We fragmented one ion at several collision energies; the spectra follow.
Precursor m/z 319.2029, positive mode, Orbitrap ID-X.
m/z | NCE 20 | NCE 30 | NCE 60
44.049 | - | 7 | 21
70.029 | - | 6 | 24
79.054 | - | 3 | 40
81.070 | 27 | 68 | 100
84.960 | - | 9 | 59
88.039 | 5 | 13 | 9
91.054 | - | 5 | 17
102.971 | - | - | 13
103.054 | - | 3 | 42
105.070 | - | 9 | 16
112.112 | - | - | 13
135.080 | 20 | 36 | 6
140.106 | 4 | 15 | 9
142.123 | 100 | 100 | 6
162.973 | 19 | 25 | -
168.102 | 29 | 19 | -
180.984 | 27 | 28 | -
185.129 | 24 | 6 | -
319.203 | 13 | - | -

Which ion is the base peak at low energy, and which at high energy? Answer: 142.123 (C8H16NO+) and 81.070 (C6H9+), respectively.
{"adduct": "[M+H]+", "fragments": "185.129 C9H17N2O2+; 168.102 C9H14NO2+; 142.123 C8H16NO+; 140.106 C8H14NO+; 135.080 C9H11O+; 112.112 C7H14N+; 105.070 C8H9+; 103.054 C8H7+", "formula": "C18H26N2O3", "smiles": "COCC(NC(=O)N1CCOCC2(CCC2)C1)c1ccccc1"}
